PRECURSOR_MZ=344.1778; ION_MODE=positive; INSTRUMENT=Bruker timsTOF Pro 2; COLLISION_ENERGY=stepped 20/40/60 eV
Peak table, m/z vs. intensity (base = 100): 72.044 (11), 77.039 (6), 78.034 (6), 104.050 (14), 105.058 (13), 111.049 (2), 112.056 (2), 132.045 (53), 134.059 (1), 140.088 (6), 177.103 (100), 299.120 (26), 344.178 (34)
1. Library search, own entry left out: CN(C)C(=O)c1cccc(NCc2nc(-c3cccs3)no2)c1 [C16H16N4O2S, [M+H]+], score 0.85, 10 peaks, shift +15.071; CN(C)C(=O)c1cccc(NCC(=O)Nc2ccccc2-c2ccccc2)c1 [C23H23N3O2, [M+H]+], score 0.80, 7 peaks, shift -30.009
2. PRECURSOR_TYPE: [M+H]+
3. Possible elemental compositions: C14H25F4N3S (0.0 ppm), C13H28Cl2FN5 (-0.2 ppm), C19H22FN3O2 (+2.7 ppm), C14H28F2NO4P (-5.5 ppm), C13H27ClFN3O4 (+9.1 ppm); 44 CHNOPSFCl formulas within 10 ppm
4. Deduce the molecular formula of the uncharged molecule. C19H22FN3O2
5. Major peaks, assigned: 299.120 C17H16FN2O2+; 105.058 C7H7N+; 104.050 C7H6N+
6. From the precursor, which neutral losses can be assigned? C2H7N (dimethylamine or ethylamine) to 299.120
7. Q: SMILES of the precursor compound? CCN(C(=O)CNc1ccc(C(=O)N(C)C)cc1)c1ccc(F)cc1
8. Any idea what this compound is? 4-({[ethyl(4-fluorophenyl)carbamoyl]methyl}amino)-N,N-dimethylbenzamide
